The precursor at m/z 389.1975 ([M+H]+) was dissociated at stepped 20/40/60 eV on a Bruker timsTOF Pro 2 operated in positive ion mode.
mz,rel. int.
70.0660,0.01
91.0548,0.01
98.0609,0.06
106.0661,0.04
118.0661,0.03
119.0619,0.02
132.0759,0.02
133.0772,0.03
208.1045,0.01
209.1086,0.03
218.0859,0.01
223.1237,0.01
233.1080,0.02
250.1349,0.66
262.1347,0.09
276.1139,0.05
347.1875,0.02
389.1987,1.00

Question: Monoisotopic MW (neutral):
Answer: 388.1899
Question: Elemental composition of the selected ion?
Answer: C23H25N4O2+
Question: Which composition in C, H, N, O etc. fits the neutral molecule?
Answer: C23H24N4O2
Question: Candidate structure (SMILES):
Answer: CC(=O)N1CCC(C(=O)Nc2cc(-c3ccc(C)cc3)nn2-c2ccccc2)C1
